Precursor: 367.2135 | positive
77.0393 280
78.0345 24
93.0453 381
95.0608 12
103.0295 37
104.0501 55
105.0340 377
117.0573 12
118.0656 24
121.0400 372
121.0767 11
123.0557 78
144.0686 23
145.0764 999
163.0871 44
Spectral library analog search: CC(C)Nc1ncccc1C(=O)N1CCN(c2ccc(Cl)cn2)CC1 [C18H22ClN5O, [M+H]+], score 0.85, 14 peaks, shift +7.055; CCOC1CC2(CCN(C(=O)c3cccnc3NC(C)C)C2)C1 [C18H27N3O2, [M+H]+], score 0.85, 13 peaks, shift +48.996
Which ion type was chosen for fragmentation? [M+H]+
Molecular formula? C21H26N4O2
Q: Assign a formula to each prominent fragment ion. 163.0871 C9H11N2O+, 145.0764 C9H9N2+, 123.0557 C6H7N2O+, 121.0400 C6H5N2O+, 105.0340 C7H5O+, 104.0501 C7H6N+, 93.0453 C5H5N2+, 77.0393 C6H5+
Any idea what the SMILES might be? CC(C)Nc1ncccc1C(=O)NC1CCN(C(=O)c2ccccc2)CC1
Which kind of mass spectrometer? Bruker timsTOF Pro 2
Collision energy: 60 eV
Collision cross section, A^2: 194.0
